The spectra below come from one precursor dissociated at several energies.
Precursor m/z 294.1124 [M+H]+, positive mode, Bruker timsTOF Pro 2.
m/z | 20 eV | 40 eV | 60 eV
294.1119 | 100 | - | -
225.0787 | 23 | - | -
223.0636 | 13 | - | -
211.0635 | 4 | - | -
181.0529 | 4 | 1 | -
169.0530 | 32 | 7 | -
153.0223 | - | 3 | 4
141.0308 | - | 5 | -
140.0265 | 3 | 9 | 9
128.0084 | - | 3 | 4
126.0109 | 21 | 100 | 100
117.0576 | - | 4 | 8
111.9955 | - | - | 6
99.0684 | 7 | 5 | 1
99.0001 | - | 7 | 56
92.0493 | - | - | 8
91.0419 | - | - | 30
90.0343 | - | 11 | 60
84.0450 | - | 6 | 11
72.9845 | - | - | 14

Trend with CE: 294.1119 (C13H17ClN5O+) dominant early, 126.0109 (C6H5ClN+) dominant late.
Base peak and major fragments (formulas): 225.0787 C11H14ClN2O+, 223.0636 C11H12ClN2O+, 169.0530 C8H10ClN2+, 126.0109 C6H5ClN+, 91.0419 C6H5N+, 90.0343 C6H4N+, 84.0450 C4H6NO+. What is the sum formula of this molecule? C13H16ClN5O. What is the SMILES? Clc1ccc(CN2CCOC(Cn3ccnn3)C2)nc1.
